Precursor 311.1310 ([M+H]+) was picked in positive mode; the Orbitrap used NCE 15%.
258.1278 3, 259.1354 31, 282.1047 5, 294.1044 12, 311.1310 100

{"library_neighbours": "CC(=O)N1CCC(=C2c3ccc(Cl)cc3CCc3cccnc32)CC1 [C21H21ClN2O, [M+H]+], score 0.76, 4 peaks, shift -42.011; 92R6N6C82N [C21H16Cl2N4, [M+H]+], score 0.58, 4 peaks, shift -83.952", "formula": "C19H19ClN2", "rdbe": "11", "class": "Organoheterocyclic compounds / Benzocycloheptapyridines", "name": "Desloratadine", "smiles": "Clc1ccc2c(c1)CCc1cccnc1C2=C1CCNCC1"}
